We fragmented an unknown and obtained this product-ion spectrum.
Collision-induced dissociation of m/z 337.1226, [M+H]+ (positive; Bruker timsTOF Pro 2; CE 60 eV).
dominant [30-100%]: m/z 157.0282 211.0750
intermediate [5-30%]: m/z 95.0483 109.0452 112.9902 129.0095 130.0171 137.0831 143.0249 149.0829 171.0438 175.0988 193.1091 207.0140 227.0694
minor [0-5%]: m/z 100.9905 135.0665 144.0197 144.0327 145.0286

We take [M+H]+, so the intact neutral weighs 337.1226 - 1.0073 = 336.1153 Da.
Formula: C16H18ClFN4O, 0.0 ppm, RDBE 9 (one of 79 candidates at 10 ppm).
Product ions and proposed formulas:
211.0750 C9H12ClN4+, loss of C7H7FO
193.1091 C9H13N4O+, loss of C7H6ClF
171.0438 C6H8ClN4+, loss of C10H11FO
130.0171 C4H5ClN3+, loss of C12H14FNO
109.0452 C7H6F+, loss of C9H13ClN4O; fluorobenzyl
Proposed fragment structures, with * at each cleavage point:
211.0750 *C1(*)CCN(c2ncnc(N)c2Cl)CC1
193.1091 *c1c(N)ncnc1N1CCC(*)(O)CC1
130.0171 *c1ncnc(N)c1Cl
109.0452 *Cc1cccc(F)c1
Taken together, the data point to Nc1ncnc(N2CCC(O)(Cc3cccc(F)c3)CC2)c1Cl (C16H18ClFN4O).
